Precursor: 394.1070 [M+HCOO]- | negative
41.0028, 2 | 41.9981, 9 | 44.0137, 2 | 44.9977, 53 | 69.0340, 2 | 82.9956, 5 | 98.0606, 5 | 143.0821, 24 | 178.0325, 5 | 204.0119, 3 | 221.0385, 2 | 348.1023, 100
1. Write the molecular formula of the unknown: C16H19N3O4S
2. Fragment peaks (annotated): 348.1023 C16H18N3O4S-; 143.0821 C6H11N2O2-; 98.0606 C5H8NO-; 82.9956 C4H3S-; 41.9981 CNO-
3. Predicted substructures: amide; alcohol; piperidine; thiophene
4. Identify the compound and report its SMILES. Cc1oc(-c2cccs2)nc1CC(=O)N1CCC(O)(C(N)=O)CC1
5. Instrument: Orbitrap ID-X
6. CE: merged NCE 15/20/60
